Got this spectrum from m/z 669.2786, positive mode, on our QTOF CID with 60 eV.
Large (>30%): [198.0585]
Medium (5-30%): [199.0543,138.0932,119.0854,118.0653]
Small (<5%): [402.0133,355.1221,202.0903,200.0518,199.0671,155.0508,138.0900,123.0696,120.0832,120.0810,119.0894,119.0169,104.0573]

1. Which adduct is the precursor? [2M+H]+
2. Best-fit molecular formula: C17H22N2O3S
3. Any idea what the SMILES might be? COc1cc(C)ccc1NC(C)c1ccc(NS(C)(=O)=O)cc1
